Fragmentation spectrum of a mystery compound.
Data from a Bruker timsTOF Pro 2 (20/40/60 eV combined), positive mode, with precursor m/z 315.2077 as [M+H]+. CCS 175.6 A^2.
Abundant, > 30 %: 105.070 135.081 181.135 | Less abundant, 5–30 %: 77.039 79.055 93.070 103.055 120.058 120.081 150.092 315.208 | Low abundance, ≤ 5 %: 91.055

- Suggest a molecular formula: C19H26N2O2
- Annotated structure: COc1ccccc1C(C)N(C)Cc1ncc(C)c(OC)c1C
